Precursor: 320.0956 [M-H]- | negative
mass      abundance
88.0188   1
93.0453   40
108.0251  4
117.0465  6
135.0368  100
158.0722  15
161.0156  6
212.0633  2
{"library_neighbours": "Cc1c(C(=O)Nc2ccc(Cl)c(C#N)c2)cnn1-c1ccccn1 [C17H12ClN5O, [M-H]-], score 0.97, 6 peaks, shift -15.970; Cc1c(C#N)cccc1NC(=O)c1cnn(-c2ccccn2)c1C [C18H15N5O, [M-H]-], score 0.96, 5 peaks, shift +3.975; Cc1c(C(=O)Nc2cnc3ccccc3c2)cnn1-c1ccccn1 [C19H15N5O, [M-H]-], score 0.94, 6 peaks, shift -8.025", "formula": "C17H12FN5O", "fragments": "161.0156 C8H2FN2O-, 158.0722 C9H8N3-, 135.0368 C7H4FN2-, 108.0251 C6H3FN-, 93.0453 C5H5N2-", "rdbe": "14", "smiles": "Cc1c(C(=O)Nc2ccc(F)c(C#N)c2)cnn1-c1ccccn1", "name": "N-(3-cyano-4-fluorophenyl)-5-methyl-1-(pyridin-2-yl)-1H-pyrazole-4-carboxamide", "instrument": "Bruker timsTOF Pro 2", "collision_energy": "40 eV", "ccs": "176.7"}
